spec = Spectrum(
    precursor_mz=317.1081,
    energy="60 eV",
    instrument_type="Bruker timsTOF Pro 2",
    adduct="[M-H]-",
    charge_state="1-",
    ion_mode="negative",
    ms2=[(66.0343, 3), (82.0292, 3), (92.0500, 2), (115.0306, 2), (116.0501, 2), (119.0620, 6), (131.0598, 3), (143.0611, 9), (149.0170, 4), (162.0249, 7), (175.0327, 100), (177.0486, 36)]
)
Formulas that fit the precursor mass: C15H18N4O2S (+1.0 ppm), C20H15FN2O (-4.6 ppm), C10H18F4N4OS (+5.1 ppm), C22H19Cl (-6.8 ppm); 59 CHNOPSFCl formulas within 10 ppm. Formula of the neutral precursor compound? C15H18N4O2S. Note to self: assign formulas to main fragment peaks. 177.0486 C9H9N2S-, 175.0327 C9H7N2S-, 162.0249 C8H6N2S-. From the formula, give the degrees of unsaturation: 9. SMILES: Cc1nc(C)c2c(C)c(C(=O)NCC(=O)NC3CC3)sc2n1. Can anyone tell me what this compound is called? N-cyclopropyl-2-({2,4,5-trimethylthieno[2,3-d]pyrimidin-6-yl}formamido)acetamide.
